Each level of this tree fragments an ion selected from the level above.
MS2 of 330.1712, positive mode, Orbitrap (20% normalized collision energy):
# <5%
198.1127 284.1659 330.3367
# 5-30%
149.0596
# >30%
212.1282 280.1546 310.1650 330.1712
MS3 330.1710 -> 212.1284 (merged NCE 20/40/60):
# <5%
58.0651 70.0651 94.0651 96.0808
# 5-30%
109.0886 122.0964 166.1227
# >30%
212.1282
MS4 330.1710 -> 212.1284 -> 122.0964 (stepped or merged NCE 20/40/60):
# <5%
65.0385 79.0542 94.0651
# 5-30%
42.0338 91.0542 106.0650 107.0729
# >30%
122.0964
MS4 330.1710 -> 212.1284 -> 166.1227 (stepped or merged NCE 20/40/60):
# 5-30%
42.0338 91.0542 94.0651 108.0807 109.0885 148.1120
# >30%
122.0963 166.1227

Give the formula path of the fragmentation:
C16H25FNO5+ -(C5H7FO2)-> C11H18NO3+ -(C3H6O3)-> C8H12N+
C16H25FNO5+ -(C5H7FO2)-> C11H18NO3+ -(CH2O2)-> C10H16NO+
What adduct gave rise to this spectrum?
[M+H]+
Based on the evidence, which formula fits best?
C16H24FNO5
Compound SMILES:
O=C(O)C1CCC(C2CCN(C(=O)C3(F)CCOCC3)CC2)O1
What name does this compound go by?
(2R,5S)-5-[1-(4-fluorooxane-4-carbonyl)piperidin-4-yl]oxolane-2-carboxylic acid
